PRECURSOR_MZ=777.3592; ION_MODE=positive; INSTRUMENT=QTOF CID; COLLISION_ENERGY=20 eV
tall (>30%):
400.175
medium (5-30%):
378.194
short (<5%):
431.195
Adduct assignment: [2M+Na]+
Neutral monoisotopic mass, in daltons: 377.1852
Predicted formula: C21H23N5O2
Composition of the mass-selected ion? C42H46N10NaO4+
